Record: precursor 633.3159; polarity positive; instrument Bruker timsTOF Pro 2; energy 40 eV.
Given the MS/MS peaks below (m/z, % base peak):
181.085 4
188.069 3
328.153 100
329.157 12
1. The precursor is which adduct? [2M+Na]+
2. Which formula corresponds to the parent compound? C17H23NO4
3. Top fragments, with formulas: 328.153 C17H23NNaO4+
4. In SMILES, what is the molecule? OC(=O)C(Cc1ccccc1)NC(=O)CCC1CCC(C)O1
5. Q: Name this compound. (2S)-2-[3-(5-methyloxolan-2-yl)propanamido]-3-phenylpropanoic acid
